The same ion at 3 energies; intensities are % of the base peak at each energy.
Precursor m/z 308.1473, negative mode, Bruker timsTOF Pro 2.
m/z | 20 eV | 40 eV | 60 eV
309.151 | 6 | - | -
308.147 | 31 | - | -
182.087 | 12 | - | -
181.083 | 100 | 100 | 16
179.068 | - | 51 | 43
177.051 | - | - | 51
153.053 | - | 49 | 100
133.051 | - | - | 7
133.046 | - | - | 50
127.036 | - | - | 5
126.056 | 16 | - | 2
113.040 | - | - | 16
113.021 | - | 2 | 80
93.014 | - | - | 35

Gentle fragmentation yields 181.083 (C11H11F2-) as the main ion, while stronger fragmentation makes 153.053 (C9H7F2-) the main ion.
ADDUCT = [M-H]-
FORMULA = C17H21F2NO2
SMILES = O=C(NC1CCCC1O)C1(c2cc(F)cc(F)c2)CCCC1
